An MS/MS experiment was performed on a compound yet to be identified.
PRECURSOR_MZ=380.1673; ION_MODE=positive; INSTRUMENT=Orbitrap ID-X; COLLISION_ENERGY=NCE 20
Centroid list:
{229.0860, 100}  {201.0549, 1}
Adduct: [M+H]+
Neutral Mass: 379.1595
Precursor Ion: C20H24F2NO4+
Fragments: 229.0860 C14H13O3+
Formula: C20H23F2NO4
Rdbe: 9
Groups: ester; alcohol; tertiary amine; benzene ring; piperidine; furan
Smiles: CCOC(=O)c1ccc(-c2ccc(CN3CCC(O)(C(F)F)CC3)o2)cc1
